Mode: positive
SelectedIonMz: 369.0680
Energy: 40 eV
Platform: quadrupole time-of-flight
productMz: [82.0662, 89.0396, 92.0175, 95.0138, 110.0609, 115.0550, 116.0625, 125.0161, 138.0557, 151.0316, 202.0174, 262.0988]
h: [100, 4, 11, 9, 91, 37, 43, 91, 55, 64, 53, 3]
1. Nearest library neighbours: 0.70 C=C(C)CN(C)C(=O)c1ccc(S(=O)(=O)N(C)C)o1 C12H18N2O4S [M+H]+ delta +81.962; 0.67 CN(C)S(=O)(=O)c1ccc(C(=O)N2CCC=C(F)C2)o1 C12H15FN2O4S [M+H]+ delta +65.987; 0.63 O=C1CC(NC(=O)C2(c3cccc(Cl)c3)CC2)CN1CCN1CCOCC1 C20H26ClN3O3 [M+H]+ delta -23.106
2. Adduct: [M+H]+
3. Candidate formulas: C16H17ClN2O4S (+2.6 ppm), C22H12N2O2S (-3.3 ppm), C22H12ClF3 (+7.5 ppm), C10H22ClFN2O5S2 (-9.6 ppm); 172 CHNOPSFCl formulas within 10 ppm
4. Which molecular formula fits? C16H17ClN2O4S
5. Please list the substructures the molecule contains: amide; sulfonamide; benzene ring; furan; aryl chloride
6. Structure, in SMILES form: CN(C)S(=O)(=O)c1ccc(C(=O)NC2CC2c2ccc(Cl)cc2)o1
7. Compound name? N-[(1R,2S)-2-(4-chlorophenyl)cyclopropyl]-5-(dimethylsulfamoyl)furan-2-carboxamide
